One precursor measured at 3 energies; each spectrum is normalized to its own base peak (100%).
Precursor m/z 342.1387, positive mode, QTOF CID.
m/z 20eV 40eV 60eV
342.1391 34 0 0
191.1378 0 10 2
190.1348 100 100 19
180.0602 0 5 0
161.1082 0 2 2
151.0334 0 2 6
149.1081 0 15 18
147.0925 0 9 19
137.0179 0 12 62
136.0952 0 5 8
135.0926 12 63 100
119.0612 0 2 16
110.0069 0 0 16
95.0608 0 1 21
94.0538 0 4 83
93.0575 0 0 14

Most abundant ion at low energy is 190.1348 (C11H16N3+); at high energy it is 135.0926 (C8H11N2+).
- State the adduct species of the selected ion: [M+H]+
- Elemental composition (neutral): C17H19N5OS
- Molecular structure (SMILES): CC(c1nc(-c2cccs2)no1)N1CCc2c(ncn2C2CC2)C1
